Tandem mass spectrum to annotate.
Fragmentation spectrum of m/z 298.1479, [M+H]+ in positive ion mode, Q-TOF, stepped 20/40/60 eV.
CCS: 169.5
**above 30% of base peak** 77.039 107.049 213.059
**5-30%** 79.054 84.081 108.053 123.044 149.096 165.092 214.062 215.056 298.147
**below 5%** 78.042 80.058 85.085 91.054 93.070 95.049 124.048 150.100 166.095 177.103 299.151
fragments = 213.059 C10H13O3S+; 107.049 C7H7O+; 77.039 C6H5+
neutral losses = C5H11N (piperidine) to 213.059
formula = C15H23NO3S
rdbe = 5
groups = sulfonamide, benzene ring, piperidine
smiles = C1CCCN(S(=O)(=O)c2ccc(C)cc2OCCC)C1
name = 1-(4-methyl-2-propoxybenzenesulfonyl)piperidine
